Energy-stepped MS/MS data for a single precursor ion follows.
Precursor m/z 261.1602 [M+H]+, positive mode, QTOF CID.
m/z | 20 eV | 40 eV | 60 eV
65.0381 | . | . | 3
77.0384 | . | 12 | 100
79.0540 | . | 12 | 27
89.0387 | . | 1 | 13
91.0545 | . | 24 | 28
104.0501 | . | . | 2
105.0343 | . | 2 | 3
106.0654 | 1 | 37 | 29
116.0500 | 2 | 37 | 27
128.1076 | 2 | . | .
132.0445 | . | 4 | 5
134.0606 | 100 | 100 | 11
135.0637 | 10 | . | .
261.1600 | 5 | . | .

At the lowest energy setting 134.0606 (C8H8NO+) is the base peak; at the highest, 77.0384 (C6H5+) is.
Write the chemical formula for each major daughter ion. 134.0606 C8H8NO+, 116.0500 C8H6N+, 106.0654 C7H8N+, 91.0545 C7H7+, 89.0387 C7H5+, 79.0540 C6H7+, 77.0384 C6H5+. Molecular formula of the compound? C15H20N2O2. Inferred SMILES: C1CCC2C1OCCN2C(=O)c1ccccc1NC.
